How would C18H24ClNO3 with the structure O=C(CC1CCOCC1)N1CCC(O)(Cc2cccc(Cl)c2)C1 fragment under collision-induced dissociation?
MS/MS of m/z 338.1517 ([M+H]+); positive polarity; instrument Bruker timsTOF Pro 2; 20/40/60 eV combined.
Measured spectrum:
[338.152:100] "C18H25ClNO3+"
[194.074:90] "C11H13ClN+"
[212.084:38] "C11H15ClNO+"
[125.016:36] "C7H6Cl+"
[83.050:16] "C5H7O+"
[177.047:12] "C11H10Cl+"
[320.142:10] "C18H23ClNO2+"
[142.078:9] "C11H10+"
[165.047:6] "C10H10Cl+"
[141.071:5] "C11H9+"
[130.078:4] "C10H10+"
[149.016:3] "C9H6Cl+"
[139.032:2] "C8H8Cl+"
[127.076:2] "C7H11O2+"
Collision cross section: 182.6
